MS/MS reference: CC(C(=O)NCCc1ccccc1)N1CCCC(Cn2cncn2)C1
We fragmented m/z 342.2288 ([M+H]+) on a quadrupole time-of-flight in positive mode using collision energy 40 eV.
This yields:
SMALL (<5%)	70.065	84.055	113.110	150.103	183.067
MEDIUM (5-30%)	124.113	194.145
LARGE (>30%)	193.146
Ion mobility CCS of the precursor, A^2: 185.4
